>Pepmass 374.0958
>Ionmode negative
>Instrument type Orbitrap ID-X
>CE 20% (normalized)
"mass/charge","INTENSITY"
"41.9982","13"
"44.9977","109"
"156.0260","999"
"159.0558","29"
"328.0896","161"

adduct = [M+HCOO]-
precursor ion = C18H14F2N3O4-
fragments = 328.0896 C17H12F2N3O2-
formula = C17H13F2N3O2
smiles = O=C(NCCc1nnc(-c2ccccc2)o1)c1ccc(F)c(F)c1
